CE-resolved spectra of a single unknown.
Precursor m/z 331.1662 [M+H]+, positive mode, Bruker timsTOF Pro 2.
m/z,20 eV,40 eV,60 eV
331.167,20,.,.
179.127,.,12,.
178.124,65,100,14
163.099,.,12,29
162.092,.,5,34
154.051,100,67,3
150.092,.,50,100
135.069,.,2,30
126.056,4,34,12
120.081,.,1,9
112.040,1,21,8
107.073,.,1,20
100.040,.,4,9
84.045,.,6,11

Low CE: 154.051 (C7H8NO3+) most intense. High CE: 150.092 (C9H12NO+) most intense.
Question: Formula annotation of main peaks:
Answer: 178.124 C11H16NO+, 163.099 C10H13NO+, 162.092 C10H12NO+, 154.051 C7H8NO3+, 150.092 C9H12NO+, 135.069 C8H9NO+, 126.056 C6H8NO2+, 112.040 C5H6NO2+
Question: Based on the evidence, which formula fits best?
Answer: C18H22N2O4
Question: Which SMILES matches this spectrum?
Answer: COc1ccc(C)c2c1N(C(=O)CCN1C(=O)CCC1=O)CCC2
